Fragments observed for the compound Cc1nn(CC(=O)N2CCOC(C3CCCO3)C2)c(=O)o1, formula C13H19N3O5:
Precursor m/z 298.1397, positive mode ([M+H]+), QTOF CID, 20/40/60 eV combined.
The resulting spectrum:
BEGIN PEAKS
79.055   0.05 "C6H7+"
97.065   0.79 "C6H9O+"
98.062   0.23 "C5H8NO+"
113.035   0.05 "C4H5N2O2+"
125.035   0.11 "C5H5N2O2+"
139.100   0.05 "C8H13NO+"
140.082   0.10 "C6H10N3O+"
140.108   0.06 "C8H14NO+"
158.118   0.05 "C8H16NO2+"
184.073   0.58 "C7H10N3O3+"
202.083   0.05 "C7H12N3O4+"
214.083   0.09 "C8H12N3O4+"
254.151   0.09 "C12H20N3O3+"
280.130   0.15 "C13H18N3O4+"
298.140   1.00 "C13H20N3O5+"
END PEAKS
CCS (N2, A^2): 163.3
